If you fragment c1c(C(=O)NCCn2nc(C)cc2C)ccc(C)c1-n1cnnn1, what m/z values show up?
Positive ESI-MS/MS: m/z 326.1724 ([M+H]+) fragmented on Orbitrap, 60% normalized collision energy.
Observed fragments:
95.0487;48,
104.0490;605,
123.0913;42,
131.0600;371,
149.0706;258,
159.0549;999,
159.0667;144,
202.0975;152
